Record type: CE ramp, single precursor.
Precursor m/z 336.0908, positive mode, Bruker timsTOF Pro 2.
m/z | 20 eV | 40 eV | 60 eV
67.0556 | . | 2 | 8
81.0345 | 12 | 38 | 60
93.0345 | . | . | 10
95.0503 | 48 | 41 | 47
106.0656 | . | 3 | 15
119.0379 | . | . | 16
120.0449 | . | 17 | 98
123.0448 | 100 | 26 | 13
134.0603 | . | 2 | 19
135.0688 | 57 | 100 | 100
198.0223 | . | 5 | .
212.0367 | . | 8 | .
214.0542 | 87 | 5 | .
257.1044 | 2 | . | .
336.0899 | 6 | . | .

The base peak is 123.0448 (C7H7O2+) when the collision energy is low and 135.0688 (C8H9NO+) when it is high.
1. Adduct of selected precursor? [M+H]+
2. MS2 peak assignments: 214.0542 C9H12NO3S+; 135.0688 C8H9NO+; 134.0603 C8H8NO+; 123.0448 C7H7O2+; 120.0449 C7H6NO+; 119.0379 C7H5NO+; 106.0656 C7H8N+; 95.0503 C6H7O+
3. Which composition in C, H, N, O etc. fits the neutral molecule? C16H17NO5S
4. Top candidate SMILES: CS(=O)(=O)c1ccc2c(c1)N(C(=O)CCc1ccoc1)CCO2
